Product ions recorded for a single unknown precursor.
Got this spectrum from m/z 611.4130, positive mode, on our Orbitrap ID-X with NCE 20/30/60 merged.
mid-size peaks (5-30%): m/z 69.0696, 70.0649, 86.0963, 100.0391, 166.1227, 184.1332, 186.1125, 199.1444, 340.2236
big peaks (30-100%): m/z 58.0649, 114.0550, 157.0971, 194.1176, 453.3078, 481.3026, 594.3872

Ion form [M+NH4]+; neutral M computed as 611.4130 - 18.0338 = 593.3792.
Mass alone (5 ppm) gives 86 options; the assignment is C30H51N5O7, error +0.5 ppm, RDBE 8.
Reading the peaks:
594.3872 C30H52N5O7+, loss of ammonia from the adduct (H3N)
86.0963 C5H12N+, loss of C25H43N5O7; leucine/isoleucine immonium
70.0649 C4H8N+, loss of C26H47N5O7; pyrrolinium (proline/pyrrolidine immonium)
Identified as Destruxin B (C30H51N5O7); SMILES: CCC(C)C1NC(=O)C2CCCN2C(=O)C(CC(C)C)OC(=O)CCNC(=O)C(C)N(C)C(=O)C(C(C)C)N(C)C1=O
Stereochemistry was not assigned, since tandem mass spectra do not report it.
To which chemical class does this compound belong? Organic acids and derivatives > Peptidomimetics > Depsipeptides
